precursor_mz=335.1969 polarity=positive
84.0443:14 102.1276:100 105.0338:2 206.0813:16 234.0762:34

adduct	[M+H]+
formula	C18H26N2O4
precursor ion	C18H27N2O4+
fragments	234.0762 C12H12NO4+; 206.0813 C11H12NO3+; 102.1276 C6H16N+; 84.0443 C4H6NO+
smiles	CCCN(CCC)C(=O)C(CCC(=O)O)NC(=O)c1ccccc1
name	proglumide
instrument	Orbitrap ID-X
collision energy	NCE 15
